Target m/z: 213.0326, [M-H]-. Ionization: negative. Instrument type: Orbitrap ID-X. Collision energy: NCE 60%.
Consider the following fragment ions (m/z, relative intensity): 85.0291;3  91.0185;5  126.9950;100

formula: C10H11ClO3
precursor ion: C10H10ClO3-
class: Phenoxyacetic acid derivatives
smiles: CC(C)(Oc1ccc(Cl)cc1)C(=O)O
name: clofibric acid
